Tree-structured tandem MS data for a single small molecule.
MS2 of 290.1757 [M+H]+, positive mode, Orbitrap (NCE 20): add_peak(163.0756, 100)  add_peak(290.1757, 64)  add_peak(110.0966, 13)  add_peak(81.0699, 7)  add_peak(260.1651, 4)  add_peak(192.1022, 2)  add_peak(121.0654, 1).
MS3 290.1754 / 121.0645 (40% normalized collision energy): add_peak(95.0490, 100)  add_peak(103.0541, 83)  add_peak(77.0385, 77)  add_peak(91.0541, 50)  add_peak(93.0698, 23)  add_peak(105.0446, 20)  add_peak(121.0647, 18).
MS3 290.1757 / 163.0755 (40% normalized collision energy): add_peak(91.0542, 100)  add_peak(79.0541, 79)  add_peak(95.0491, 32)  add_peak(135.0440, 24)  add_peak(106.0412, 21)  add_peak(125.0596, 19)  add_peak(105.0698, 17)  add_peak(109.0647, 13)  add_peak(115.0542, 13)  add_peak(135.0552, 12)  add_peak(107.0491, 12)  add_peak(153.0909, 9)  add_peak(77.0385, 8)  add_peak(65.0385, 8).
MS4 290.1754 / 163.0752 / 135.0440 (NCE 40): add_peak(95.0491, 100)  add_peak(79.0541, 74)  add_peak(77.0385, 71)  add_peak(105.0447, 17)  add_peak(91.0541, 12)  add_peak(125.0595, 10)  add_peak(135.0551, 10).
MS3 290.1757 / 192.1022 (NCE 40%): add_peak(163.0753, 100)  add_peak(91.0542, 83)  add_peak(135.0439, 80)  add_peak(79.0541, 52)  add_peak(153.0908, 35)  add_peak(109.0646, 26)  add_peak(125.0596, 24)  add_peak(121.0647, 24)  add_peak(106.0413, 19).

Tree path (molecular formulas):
C17H24NO3+, minus C9H15NO2 gives C8H9O+
C17H24NO3+, minus C7H13NO gives C10H11O2+, minus C2H4 gives C8H7O2+
C17H24NO3+, minus C6H10O gives C11H14NO2+
formula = C17H23NO3
smiles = CCOc1cc(C(=O)N2CCC3(CCO3)CC2)ccc1C
